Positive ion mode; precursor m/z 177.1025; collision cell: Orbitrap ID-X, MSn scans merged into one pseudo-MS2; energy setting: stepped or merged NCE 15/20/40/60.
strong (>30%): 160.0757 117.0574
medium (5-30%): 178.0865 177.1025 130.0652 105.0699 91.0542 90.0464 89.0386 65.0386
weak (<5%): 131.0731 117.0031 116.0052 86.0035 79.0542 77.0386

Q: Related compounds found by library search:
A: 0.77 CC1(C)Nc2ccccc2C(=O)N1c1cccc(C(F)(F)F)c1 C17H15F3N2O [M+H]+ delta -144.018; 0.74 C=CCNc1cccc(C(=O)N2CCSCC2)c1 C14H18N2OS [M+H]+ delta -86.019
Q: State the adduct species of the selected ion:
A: [M+H]+
Q: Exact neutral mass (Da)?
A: 176.0950
Q: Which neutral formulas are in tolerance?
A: C10H12N2O (+1.5 ppm)
Q: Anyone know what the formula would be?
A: C10H12N2O
Q: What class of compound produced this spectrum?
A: Organoheterocyclic compounds > Diazanaphthalenes > Benzodiazines
Q: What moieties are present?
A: lactam, aniline nitrogen, benzene ring
Q: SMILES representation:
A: CC1(C)NC(=O)c2ccccc2N1
